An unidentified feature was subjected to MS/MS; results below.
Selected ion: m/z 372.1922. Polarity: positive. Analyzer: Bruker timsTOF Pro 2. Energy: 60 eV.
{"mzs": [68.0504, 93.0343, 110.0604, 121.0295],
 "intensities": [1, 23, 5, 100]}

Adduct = [M+H]+
Neutral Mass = 371.1845
Precursor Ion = C20H26N3O4+
Fragments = 121.0295 C7H5O2+, 110.0604 C6H8NO+, 93.0343 C6H5O+
Formula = C20H25N3O4
Rdbe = 10
Groups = amide, benzene ring, piperidine
Smiles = CC(=O)NC1CCN(C(=O)c2ccc(OCc3c(C)noc3C)cc2)CC1
